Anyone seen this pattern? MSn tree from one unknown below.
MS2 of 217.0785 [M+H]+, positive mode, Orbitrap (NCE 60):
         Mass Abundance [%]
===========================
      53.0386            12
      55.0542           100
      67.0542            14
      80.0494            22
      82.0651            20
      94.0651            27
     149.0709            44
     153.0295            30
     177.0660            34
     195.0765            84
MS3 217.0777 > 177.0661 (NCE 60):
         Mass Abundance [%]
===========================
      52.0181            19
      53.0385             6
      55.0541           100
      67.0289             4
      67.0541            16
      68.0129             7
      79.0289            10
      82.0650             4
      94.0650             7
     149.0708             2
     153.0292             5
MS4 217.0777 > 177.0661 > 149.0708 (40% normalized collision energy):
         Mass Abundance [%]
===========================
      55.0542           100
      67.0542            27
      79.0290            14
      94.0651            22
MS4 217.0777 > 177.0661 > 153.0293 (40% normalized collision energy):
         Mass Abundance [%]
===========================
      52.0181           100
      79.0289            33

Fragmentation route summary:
C9H11F2N2O2+ -(F2H2)-> C9H9N2O2+ -(CO)-> C8H9N2O+
formula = C9H10F2N2O2
smiles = O=C(O)c1c(C(F)F)nc2n1CCCC2
